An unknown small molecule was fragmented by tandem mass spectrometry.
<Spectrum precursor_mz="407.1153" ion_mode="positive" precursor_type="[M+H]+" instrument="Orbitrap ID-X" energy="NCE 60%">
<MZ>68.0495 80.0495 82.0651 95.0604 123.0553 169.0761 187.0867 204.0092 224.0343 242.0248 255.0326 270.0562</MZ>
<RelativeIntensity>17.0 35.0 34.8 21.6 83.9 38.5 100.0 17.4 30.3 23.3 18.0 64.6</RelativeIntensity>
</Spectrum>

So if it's [M+H]+, the molecule itself is 407.1153 - 1.0073 = 406.1080 Da.
Formula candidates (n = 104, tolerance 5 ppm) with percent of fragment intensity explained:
C12H17F2N8O4P +0.4 ppm, 100%
C21H15FN4O4 +0.7 ppm, 100%
C18H20Cl2N6O +1.1 ppm, 100%
C19H17F3N4OS +1.2 ppm, 100%
C11H13F3N10O4 +1.7 ppm, 100%
Product-ion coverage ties C19H17F3N4OS with C21H15FN4O4; formula assigned as C19H17F3N4OS (+1.2 ppm, RDBE 12).
Proposed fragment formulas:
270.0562 C13H11F3NS+, loss of C6H7N3O
224.0343 C11H8F2NS+, loss of C8H10FN3O
187.0867 C11H11N2O+, loss of C8H7F3N2S
169.0761 C11H9N2+, loss of C8H9F3N2OS
123.0553 C6H7N2O+, loss of C13H11F3N2S
82.0651 C5H8N+, loss of C14H10F3N3OS
80.0495 C5H6N+, loss of C14H12F3N3OS
Matched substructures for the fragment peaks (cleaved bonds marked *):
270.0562 *CCC(CC*)c1nc2cc(C(F)(F)F)ccc2s1
187.0867 *C(=O)c1cnccc1N1CCC(*)CC1
123.0553 *c1ccncc1C(N)=O
82.0651 *C1CCN(*)CC1
Final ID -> NC(=O)c1cnccc1N1CCC(c2nc3cc(C(F)(F)F)ccc3s2)CC1 | C19H17F3N4OS
